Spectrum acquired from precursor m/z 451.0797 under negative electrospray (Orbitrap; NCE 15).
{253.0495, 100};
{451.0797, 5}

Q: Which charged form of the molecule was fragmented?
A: [M+Cl]-
Q: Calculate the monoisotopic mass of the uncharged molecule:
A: 416.1107
Q: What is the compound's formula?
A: C21H20O9
Q: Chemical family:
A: Phenylpropanoids and polyketides > Isoflavonoids > Isoflavonoid O-glycosides
Q: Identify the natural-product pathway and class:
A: Shikimates and Phenylpropanoids; Isoflavonoids
Q: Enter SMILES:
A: O=c1c(-c2ccc(O)cc2)coc2cc(OC3OC(CO)C(O)C(O)C3O)ccc12
Q: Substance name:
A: Daidzin
Q: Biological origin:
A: Glycine max, Pueraria montana and others
